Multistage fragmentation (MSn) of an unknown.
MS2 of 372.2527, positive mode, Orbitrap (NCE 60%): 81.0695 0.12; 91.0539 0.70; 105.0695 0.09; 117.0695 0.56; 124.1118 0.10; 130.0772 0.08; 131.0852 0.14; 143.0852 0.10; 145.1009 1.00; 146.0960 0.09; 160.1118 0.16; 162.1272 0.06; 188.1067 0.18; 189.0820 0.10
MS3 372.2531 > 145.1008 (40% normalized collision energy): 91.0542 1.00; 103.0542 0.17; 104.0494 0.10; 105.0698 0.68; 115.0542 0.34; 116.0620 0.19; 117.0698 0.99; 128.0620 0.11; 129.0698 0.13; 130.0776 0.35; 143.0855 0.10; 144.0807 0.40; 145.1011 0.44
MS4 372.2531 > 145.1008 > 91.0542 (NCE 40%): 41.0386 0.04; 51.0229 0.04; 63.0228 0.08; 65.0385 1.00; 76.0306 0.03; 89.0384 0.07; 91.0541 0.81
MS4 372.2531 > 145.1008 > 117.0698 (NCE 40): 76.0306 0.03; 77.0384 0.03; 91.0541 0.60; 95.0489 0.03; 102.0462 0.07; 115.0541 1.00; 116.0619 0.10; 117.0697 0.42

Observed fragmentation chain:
C23H34NO3+ -(C12H21NO3)-> C11H13+ -(C4H6)-> C7H7+
C23H34NO3+ -(C12H21NO3)-> C11H13+ -(C2H4)-> C9H9+
ADDUCT	[M+H]+
FORMULA	C23H33NO3
SMILES	O=C(C1CCC(OCC2CCCO2)CC1)N1CCC(c2ccccc2)CC1
